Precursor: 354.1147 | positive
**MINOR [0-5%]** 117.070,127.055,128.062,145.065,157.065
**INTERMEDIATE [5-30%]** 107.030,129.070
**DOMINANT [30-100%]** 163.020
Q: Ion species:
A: [M+H]+
Q: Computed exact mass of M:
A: 353.1063
Q: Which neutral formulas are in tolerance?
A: C15H20ClN5OS (-0.8 ppm), C20H16FNO4 (+3.1 ppm), C9H22ClF2N5O3S (-7.3 ppm); 90 CHNOPSFCl formulas within 10 ppm
Q: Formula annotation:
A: C20H16FNO4
Q: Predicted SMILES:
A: o1c(C(=O)N2CC(C(=O)O)C(c3ccccc3)C2)cc2cccc(F)c12
Q: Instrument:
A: Bruker timsTOF Pro 2
Q: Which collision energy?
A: 40 eV
Q: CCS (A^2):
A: 183.4
